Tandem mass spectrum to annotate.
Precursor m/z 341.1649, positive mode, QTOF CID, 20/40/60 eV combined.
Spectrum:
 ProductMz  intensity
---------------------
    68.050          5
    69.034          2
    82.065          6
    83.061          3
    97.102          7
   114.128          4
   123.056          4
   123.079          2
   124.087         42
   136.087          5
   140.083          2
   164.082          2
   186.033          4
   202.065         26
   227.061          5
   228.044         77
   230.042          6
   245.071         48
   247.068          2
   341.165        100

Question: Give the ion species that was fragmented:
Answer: [M+H]+
Question: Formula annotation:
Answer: C15H24N4O3S
Question: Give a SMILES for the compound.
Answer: CC1CCCCC1NC(=O)CS(=O)(=O)c1nnc(C2CC2)n1C
Question: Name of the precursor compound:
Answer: 2-[(5-cyclopropyl-4-methyl-4H-1,2,4-triazol-3-yl)sulfonyl]-N-(2-methylcyclohexyl)acetamide
